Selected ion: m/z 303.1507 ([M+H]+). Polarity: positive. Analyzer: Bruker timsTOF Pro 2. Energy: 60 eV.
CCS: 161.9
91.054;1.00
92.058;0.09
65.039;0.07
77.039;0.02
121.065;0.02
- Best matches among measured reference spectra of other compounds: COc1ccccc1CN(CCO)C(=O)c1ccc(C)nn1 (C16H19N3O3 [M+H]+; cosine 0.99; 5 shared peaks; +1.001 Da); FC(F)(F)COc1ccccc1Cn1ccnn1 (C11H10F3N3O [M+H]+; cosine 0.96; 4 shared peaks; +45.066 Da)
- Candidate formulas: C17H19FN2O2 (+1.2 ppm), C14H20F2N2O3 (-2.6 ppm), C7H20F2N8OS (-4.8 ppm); 32 CHNOPSFCl formulas within 10 ppm
- Give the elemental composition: C17H19FN2O2
- Structural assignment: O=C(NCCc1ccc(F)cc1)NCc1ccccc1OC
